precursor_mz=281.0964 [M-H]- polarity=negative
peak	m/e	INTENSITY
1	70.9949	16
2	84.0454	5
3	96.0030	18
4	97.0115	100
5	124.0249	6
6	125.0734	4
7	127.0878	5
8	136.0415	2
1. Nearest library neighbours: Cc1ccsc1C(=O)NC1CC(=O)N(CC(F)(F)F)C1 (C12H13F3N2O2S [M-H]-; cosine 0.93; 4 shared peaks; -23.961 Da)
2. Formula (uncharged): C13H18N2O3S
3. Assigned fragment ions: 127.0878 C6H11N2O-, 125.0734 C6H9N2O-, 97.0115 C5H5S-, 96.0030 C5H4S-, 84.0454 C4H6NO-
4. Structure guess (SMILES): Cc1ccsc1CNC(=O)CN1CCCC1C(=O)O
5. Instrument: Bruker timsTOF Pro 2
6. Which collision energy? 60 eV
7. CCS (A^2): 167.5
